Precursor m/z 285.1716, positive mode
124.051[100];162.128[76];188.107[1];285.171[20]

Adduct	[M+H]+
Candidate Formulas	C16H20N4O (+2.2 ppm), C15H25ClN2O (-4.3 ppm), C11H26FN2O3P (-7.7 ppm); 17 CHNOPSFCl formulas within 10 ppm
Formula	C16H20N4O
Smiles	Cn1nccc1NC(=O)N1CCC(c2ccccc2)CC1
Instrument	Bruker timsTOF Pro 2
Collision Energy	20 eV
Ccs	177.4
